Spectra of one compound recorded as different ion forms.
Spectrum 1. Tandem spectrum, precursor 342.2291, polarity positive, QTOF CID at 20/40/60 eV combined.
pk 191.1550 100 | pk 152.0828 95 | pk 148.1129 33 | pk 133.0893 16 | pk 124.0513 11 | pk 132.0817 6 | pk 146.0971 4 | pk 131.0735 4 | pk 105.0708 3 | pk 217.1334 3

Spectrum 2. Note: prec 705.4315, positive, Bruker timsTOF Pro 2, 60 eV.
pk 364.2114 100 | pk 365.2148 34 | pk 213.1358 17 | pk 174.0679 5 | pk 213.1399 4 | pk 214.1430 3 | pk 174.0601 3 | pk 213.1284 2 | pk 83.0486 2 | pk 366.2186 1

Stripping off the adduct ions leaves 341.2218 from 342.2291 as [M+H]+; 341.2211 from 705.4315 as [2M+Na]+.
Question: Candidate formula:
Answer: C19H27N5O
Question: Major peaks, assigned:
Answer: from the [2M+Na]+ precursor, 364.2114 C19H27N5NaO+, 213.1358 C12H18N2Na+, 174.0679 C9H8N3O+
Question: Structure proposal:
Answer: CCc1nn(C)cc1NC(=O)N1CCN(c2cc(C)ccc2C)CC1
